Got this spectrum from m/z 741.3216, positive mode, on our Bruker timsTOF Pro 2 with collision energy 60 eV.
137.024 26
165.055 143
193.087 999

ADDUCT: [2M+H]+
FORMULA: C17H26N2O5S
FRAGMENTS: 193.087 C11H13O3+; 165.055 C9H9O3+
SMILES: CCOc1ccc(OCC)c(C(=O)N2CCC(NS(C)(=O)=O)CC2)c1
